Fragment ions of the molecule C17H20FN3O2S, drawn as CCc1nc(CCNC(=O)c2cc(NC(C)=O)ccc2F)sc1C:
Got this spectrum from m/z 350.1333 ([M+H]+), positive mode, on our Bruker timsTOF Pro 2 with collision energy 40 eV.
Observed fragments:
(139.045,35) <C7H9NS+>
(154.069,999)
(180.046,107) <C9H7FNO2+>
